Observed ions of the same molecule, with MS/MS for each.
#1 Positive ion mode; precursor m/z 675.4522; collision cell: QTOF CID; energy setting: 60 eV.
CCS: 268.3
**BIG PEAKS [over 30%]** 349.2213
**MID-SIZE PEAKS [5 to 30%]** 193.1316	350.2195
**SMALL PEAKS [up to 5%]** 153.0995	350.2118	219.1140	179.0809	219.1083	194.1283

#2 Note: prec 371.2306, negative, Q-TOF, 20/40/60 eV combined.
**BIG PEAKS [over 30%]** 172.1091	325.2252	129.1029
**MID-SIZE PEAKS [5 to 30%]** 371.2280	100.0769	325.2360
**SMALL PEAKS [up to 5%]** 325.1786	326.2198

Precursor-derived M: 326.2315 from 675.4522 as [2M+Na]+; 326.2324 from 371.2306 as [M+HCOO]-.
formula: C16H30N4O3
fragments: from the [2M+Na]+ precursor, 349.2213 C16H30N4NaO3+, 193.1316 C9H18N2NaO+, 153.0995 C6H14N2NaO+
name: 3-({[3-(azepan-1-yl)-3-oxopropyl]carbamoyl}amino)-N-(propan-2-yl)propanamide
smiles: CC(C)NC(=O)CCNC(=O)NCCC(=O)N1CCCCCC1
